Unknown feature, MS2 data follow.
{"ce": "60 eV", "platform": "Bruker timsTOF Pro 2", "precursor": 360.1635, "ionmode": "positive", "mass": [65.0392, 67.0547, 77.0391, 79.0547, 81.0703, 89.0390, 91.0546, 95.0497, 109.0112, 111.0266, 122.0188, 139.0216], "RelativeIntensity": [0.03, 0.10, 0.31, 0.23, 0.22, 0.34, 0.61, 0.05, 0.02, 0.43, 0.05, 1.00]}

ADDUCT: [M+H]+
FORMULA: C20H25NO3S
SMILES: c1(S(=O)(=O)c2ccc(CNC3CC(O)C3(C)C)cc2)ccc(C)cc1
